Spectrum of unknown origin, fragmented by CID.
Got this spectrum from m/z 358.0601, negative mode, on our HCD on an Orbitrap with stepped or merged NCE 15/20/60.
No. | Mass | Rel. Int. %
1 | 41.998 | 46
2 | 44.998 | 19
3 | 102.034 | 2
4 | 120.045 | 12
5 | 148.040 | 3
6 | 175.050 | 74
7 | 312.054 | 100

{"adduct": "[M+HCOO]-", "formula": "C16H12ClN3O2", "smiles": "C(NC(=O)c1ccccc1)c1nc(-c2ccc(Cl)cc2)no1", "name": "N-{[3-(4-chlorophenyl)-1,2,4-oxadiazol-5-yl]methyl}benzamide"}
